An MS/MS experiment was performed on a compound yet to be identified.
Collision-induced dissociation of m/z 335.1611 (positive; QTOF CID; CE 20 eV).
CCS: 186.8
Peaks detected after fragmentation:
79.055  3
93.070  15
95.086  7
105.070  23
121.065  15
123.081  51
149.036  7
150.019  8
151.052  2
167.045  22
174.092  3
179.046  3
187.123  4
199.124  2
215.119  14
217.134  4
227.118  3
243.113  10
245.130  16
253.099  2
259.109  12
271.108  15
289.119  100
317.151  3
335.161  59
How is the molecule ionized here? [M+H]+. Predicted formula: C17H22N2O5. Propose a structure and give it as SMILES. CCOC1CC(NC(=O)c2ccnc(C(=O)O)c2)C12CCOCC2.
